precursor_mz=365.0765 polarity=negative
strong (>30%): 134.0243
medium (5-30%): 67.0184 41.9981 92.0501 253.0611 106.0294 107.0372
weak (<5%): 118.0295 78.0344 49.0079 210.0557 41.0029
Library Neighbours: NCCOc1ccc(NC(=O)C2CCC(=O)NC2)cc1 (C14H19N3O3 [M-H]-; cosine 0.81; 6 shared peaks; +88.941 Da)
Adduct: [M-H]-
Candidate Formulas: C13H23N2O4PS2 (+0.2 ppm), C14H15ClN6O4 (-1.5 ppm), C19H14N2O6 (-3.9 ppm), C16H24Cl2O3S (+4.0 ppm), C13H17F6O3P (+5.0 ppm); 77 CHNOPSFCl formulas within 5 ppm
Formula: C19H14N2O6
Fragments: 253.0611 C14H9N2O3-, 134.0243 C7H4NO2-, 92.0501 C6H6N-, 67.0184 C4H3O-, 41.9981 CNO-
Rdbe: 14
Smiles: O=C(Nc1ccc(O)c(C(=O)O)c1)c1cccc(NC(=O)c2ccco2)c1
Instrument: Orbitrap ID-X
Collision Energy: NCE 60%
